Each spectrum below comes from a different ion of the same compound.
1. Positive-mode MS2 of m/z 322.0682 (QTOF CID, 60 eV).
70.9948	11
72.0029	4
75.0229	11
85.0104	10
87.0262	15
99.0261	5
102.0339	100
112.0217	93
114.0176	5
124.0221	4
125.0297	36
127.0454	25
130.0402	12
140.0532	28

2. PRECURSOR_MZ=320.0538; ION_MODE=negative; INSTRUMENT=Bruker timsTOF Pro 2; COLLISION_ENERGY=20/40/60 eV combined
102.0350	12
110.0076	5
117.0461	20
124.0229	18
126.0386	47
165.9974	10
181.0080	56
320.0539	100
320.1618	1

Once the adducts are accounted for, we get 321.0609 from 322.0682 as [M+H]+, 321.0611 from 320.0538 as [M-H]-.
- Which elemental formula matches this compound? C14H15N3O2S2
- Fragment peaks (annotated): from the [M+H]+ precursor, 140.0532 C7H10NS+, 127.0454 C6H9NS+, 125.0297 C6H7NS+, 112.0217 C5H6NS+, 102.0339 C7H4N+
- Best-matching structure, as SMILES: c1cc(C#N)cc(S(=O)(=O)NCCc2ncc(CC)s2)c1
- Which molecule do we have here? 3-cyano-N-[2-(5-ethyl-1,3-thiazol-2-yl)ethyl]benzene-1-sulfonamide
